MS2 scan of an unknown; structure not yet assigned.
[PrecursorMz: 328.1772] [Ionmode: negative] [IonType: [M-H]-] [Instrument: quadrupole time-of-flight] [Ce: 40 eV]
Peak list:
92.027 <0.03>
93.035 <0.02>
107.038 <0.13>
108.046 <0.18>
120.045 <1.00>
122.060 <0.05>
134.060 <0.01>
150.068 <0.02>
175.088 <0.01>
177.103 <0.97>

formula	C17H23N5O2
smiles	Cc1nn(C)c(C)c1NC(=O)N1CCN(c2cccc(O)c2)CC1
